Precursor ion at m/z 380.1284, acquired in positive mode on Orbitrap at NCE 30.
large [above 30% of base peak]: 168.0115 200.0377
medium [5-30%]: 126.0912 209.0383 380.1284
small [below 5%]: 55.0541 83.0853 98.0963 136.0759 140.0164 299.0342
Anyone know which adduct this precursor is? [M+H]+. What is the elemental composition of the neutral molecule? C17H21N3O5S. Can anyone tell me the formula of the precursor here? C17H22N3O5S+. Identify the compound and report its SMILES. COC(=O)CN1N=C(C(=O)N2CCCCCC2)S(=O)(=O)c2ccccc21. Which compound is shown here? METHYL [3-(1-AZEPANYLCARBONYL)-4,4-DIOXIDO-1H-4,1,2-BENZOTHIADIAZIN-1-YL]ACETATE.
